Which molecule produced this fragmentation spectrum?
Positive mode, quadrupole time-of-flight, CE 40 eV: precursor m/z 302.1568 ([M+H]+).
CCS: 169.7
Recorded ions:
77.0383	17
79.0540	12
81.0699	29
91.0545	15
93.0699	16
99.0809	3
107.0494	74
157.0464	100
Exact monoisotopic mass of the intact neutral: 301.1489
The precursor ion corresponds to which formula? C15H22F2NO3+
Identify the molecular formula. C15H21F2NO3
What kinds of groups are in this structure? alcohol; secondary amine; benzene ring
In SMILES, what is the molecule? OCCC1(NCc2ccc(OC(F)F)cc2)CCOCC1
